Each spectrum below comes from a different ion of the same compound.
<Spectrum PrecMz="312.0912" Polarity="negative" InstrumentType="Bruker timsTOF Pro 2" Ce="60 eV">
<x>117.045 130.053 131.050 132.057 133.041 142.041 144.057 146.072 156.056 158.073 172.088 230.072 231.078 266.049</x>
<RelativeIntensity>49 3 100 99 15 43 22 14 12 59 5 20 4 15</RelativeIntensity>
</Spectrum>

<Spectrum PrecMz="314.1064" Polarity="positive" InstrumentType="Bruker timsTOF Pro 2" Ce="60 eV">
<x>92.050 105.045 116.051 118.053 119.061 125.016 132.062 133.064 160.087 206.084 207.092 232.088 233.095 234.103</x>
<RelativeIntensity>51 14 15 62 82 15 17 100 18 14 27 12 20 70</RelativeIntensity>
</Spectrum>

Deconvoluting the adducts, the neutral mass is 313.0985 from 312.0912 as [M-H]-, 313.0991 from 314.1064 as [M+H]+.
FORMULA: C17H16ClN3O
FRAGMENTS: from the [M+H]+ precursor, 234.103 C15H12N3+; 160.087 C9H10N3+; 133.064 C9H9O+; 119.061 C7H7N2+; 118.053 C7H6N2+
SMILES: Clc1ccccc1C1CN(c2nc3ccccc3[nH]2)CCO1
NAME: 2-[2-(2-chlorophenyl)morpholin-4-yl]-1H-1,3-benzodiazole
